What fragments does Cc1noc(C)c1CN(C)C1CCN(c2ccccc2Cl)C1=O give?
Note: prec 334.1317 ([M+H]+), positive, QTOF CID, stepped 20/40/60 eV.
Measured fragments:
68.051=0.05 = C4H6N+, 77.040=0.02 = C6H5+, 110.061=0.65 = C6H8NO+, 138.011=0.05 = C7H5ClN+, 140.027=0.62 = C7H7ClN+, 197.085=0.06 = C10H14ClN2+, 207.069=0.03 = C11H12ClN2+, 209.085=0.02 = C11H14ClN2+, 223.064=0.08 = C11H12ClN2O+, 225.080=1.00 = C11H14ClN2O+, 237.079=0.19 = C12H14ClN2O+, 334.131=0.02 = C17H21ClN3O2+
Ion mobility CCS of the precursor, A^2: 178.8
